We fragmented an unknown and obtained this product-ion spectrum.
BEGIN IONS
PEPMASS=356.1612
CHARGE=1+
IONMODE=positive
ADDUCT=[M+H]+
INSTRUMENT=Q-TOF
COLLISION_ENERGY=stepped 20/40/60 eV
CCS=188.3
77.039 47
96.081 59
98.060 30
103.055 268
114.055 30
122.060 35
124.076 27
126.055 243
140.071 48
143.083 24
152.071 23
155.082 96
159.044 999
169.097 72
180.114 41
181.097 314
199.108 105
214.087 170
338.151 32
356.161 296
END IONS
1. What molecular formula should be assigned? C19H21N3O4
2. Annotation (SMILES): c1c(C(=O)N2CC(N3CC(C(=O)NC)CC3=O)C2)oc2c(C)cccc12
